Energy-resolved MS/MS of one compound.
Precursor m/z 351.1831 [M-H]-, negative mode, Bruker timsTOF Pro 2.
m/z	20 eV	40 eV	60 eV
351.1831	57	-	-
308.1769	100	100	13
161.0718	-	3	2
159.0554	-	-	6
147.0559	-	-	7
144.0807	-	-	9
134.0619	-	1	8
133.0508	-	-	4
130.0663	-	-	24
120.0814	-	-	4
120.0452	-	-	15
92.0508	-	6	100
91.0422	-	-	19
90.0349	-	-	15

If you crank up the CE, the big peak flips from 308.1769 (C19H22N3O-) to 92.0508 (C6H6N-).
What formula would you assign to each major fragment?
308.1769 C19H22N3O-; 130.0663 C9H8N-; 120.0452 C7H6NO-; 92.0508 C6H6N-; 91.0422 C6H5N-; 90.0349 C6H4N-
Which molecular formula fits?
C20H24N4O2
Annotated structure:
Cc1cccc(N2CCN(C(=O)c3ccc(NC(N)=O)cc3)CC2)c1C
Identified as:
{4-[4-(2,3-dimethylphenyl)piperazine-1-carbonyl]phenyl}urea
